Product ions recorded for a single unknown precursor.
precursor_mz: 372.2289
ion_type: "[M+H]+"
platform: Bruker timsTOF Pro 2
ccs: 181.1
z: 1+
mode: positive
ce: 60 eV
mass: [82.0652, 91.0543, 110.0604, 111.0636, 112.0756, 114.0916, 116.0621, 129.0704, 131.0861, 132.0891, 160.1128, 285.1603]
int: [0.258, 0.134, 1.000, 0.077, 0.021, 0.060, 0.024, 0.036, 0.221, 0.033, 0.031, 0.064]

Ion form [M+H]+; neutral M computed as 372.2289 - 1.0073 = 371.2216.
The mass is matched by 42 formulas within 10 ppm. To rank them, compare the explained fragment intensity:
C14H29N9OS +0.1 ppm, 96%
C21H29N3O3 +2.0 ppm, 96%
C15H30N7O2P +4.8 ppm, 96%
C14H26FN9O2 +6.1 ppm, 96%
C17H25N9O +9.2 ppm, 96%
C21H29N3O3 and C17H25N9O explain the fragments about equally well. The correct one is C21H29N3O3 (+2.0 ppm, RDBE 9).
Fragments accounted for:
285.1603 C17H21N2O2+, loss of morpholine (C4H9NO)
131.0861 C10H11+, loss of C11H19N3O3
129.0704 C10H9+, loss of C11H21N3O3
114.0916 C6H12NO+, loss of C15H18N2O2
110.0604 C6H8NO+, loss of C15H22N2O2
91.0543 C7H7+, loss of C14H23N3O3; benzyl/tropylium
82.0652 C5H8N+, loss of C16H22N2O3
Fragment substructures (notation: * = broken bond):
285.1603 *CCN1CC(C(=O)N2CCCC2c2ccccc2)CC1=O
131.0861 *CCCC(*)c1ccccc1
129.0704 *CCCC(*)c1ccccc1
114.0916 *CCN1CCOCC1
The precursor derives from 1-[2-(morpholin-4-yl)ethyl]-4-(2-phenylpyrrolidine-1-carbonyl)pyrrolidin-2-one (C21H29N3O3), SMILES O=C1CC(C(=O)N2CCCC2c2ccccc2)CN1CCN1CCOCC1.
